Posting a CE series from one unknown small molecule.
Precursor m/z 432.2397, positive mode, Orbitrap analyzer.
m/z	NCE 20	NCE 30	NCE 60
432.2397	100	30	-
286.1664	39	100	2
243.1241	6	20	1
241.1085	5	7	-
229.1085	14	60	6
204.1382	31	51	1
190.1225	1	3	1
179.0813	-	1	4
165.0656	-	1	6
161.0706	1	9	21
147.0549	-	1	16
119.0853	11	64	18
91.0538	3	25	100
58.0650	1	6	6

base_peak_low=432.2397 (C25H30N5O2+); base_peak_high=91.0538 (C7H7+)
{"adduct": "[M+H]+", "formula": "C25H29N5O2", "smiles": "CCC(C(=O)N1CCCN(c2ncccc2-c2nc(C3CC3)no2)CC1)c1ccccc1", "name": "1-{4-[3-(3-CYCLOPROPYL-1,2,4-OXADIAZOL-5-YL)PYRIDIN-2-YL]-1,4-DIAZEPAN-1-YL}-2-PHENYLBUTAN-1-ONE"}
